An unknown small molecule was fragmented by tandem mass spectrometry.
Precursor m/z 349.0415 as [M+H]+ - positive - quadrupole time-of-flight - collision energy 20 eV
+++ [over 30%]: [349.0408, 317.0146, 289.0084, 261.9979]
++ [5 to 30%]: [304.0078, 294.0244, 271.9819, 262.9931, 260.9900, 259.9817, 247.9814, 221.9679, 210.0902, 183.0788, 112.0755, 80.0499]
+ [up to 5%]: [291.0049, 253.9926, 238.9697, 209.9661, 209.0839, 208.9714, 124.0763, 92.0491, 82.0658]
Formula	C13H13BrN6O
Rdbe	10
Groups	methoxy; nitrile; pyridine; pyrrolidine; aryl bromide
Smiles	COC1CN(c2ncc(Br)cc2C#N)CC1c1c[nH]nn1
Name	5-bromo-2-[(3S,4S)-3-methoxy-4-(1H-1,2,3-triazol-4-yl)pyrrolidin-1-yl]pyridine-3-carbonitrile
